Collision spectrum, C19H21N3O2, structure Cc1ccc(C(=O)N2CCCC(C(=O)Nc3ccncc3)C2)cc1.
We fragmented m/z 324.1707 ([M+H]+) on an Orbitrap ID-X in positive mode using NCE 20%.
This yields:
95.0602:167;
96.0443:23;
119.0490:302;
202.1228:20;
230.1177:232;
324.1706:999
